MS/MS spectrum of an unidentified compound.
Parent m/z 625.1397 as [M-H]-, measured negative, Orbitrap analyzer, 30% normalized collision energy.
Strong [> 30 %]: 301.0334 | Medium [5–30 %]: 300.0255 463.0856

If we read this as [M-H]-, the neutral should be 625.1397 + 1.0073 = 626.1470 Da.
5 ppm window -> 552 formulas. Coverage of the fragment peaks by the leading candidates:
C26H24F6N8S2 0.0 ppm, 100%
C24H22N10O11 0.0 ppm, 100%
C27H30O17 -2.1 ppm, 100%
Coverage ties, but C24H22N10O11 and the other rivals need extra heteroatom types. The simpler C27H30O17 is right (-2.1 ppm; RDBE 13).
Assigned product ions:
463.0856 C21H19O12-, loss of an anhydrohexose (C6H10O5)
301.0334 C15H9O7-, loss of C12H20O10
300.0255 C15H8O7-, loss of C12H21O10
NP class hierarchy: Shikimates and Phenylpropanoids > Flavonoids > Flavonols
Genus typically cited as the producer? Allium
The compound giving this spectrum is Quercetin 3,4'-diglucoside, C27H30O17, SMILES O=c1c(OC2OC(CO)C(O)C(O)C2O)c(-c2ccc(OC3OC(CO)C(O)C(O)C3O)c(O)c2)oc2cc(O)cc(O)c12.
